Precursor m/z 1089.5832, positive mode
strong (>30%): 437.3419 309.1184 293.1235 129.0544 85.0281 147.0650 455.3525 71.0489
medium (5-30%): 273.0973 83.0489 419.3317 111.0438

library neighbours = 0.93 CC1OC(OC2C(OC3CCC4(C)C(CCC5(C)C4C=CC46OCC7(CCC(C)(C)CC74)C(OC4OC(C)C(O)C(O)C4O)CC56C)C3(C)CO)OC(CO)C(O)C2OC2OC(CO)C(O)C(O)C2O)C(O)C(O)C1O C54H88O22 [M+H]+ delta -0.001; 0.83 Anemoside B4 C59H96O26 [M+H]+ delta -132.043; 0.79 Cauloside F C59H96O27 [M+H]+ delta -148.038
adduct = [M+H]+
formula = C54H88O22
fragments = 455.3525 C30H47O3+, 437.3419 C30H45O2+, 309.1184 C12H21O9+, 293.1235 C12H21O8+, 147.0650 C6H11O4+, 129.0544 C6H9O3+, 85.0281 C4H5O2+, 71.0489 C4H7O+
class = Lipids and lipid-like molecules > Prenol lipids > Terpene glycosides
groups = alcohol, glycoside
smiles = O(C1OC(C)C(O)C(O)C1O)C1C(OC2CCC3(C)C(CCC4(C)C3C=CC35OCC6(CCC(C)(C)CC63)C(O)CC45C)C2(C)CO)OC(CO)C(O)C1OC1OC(CO)C(OC2OC(C)C(O)C(O)C2O)C(O)C1O
instrument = Orbitrap ID-X
collision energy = merged NCE 15/20/60
